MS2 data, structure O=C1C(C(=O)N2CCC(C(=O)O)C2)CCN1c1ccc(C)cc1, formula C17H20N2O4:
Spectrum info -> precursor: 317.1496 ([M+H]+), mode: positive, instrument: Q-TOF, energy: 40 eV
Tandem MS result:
98.0603:26[C5H8NO+] 116.0711:16[C5H10NO2+] 118.0655:14[C8H8N+] 131.0733:8[C9H9N+] 132.0451:11[C8H6NO+] 132.0813:6[C9H10N+] 146.0608:12[C9H8NO+] 146.0970:24[C10H12N+] 174.0920:88[C11H12NO+] 202.0869:100[C12H12NO2+]
Ion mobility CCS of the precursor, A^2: 176.3
